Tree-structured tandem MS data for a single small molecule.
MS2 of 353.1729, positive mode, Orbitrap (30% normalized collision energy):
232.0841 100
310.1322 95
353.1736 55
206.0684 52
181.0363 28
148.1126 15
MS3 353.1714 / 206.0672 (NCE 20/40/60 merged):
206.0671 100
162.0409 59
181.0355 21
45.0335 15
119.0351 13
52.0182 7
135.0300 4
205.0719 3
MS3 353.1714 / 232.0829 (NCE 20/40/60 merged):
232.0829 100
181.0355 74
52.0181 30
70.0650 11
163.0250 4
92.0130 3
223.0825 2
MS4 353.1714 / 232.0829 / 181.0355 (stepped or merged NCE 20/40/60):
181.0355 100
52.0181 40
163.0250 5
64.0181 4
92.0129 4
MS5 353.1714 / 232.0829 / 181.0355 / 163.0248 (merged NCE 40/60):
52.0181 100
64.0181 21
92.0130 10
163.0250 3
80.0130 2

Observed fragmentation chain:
C18H21N6O2+, minus C10H13N gives C8H8N5O2+
C18H21N6O2+, minus C8H11N gives C10H10N5O2+
adduct	[M+H]+
formula	C18H20N6O2
smiles	Cc1cccc(N2CCN(C(=O)c3[nH]nc4c(=O)[nH]cnc34)CC2)c1C
